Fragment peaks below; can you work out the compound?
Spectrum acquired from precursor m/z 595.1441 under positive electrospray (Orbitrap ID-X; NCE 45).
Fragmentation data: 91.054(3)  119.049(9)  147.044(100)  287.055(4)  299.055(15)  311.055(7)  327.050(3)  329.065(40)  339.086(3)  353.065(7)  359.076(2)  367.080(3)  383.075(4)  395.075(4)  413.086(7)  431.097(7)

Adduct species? [M+H]+. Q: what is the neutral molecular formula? C30H26O13. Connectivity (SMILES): O1C(CO)C(O)C(O)C(OC(=O)C=Cc2ccc(O)cc2)C1c1c(O)cc(O)c2c(=O)cc(-c3ccc(O)c(O)c3)oc12. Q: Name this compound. Orientin-2''-O-p-trans-coumarate.
